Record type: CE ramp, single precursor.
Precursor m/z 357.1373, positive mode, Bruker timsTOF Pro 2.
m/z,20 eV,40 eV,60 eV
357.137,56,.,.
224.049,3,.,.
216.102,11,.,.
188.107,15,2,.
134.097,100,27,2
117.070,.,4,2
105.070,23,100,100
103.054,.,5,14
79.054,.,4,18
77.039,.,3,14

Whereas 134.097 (C9H12N+) is the most intense fragment under gentle conditions, 105.070 (C8H9+) prevails under harsh ones.
ADDUCT: [M+H]+
FRAGMENTS: 216.102 C13H14NO2+, 188.107 C12H14NO+, 134.097 C9H12N+, 105.070 C8H9+, 103.054 C8H7+, 79.054 C6H7+, 77.039 C6H5+
FORMULA: C20H21ClN2O2
SMILES: Cc1c(Cl)cccc1NC(=O)C1CC(=O)N(CCc2ccccc2)C1
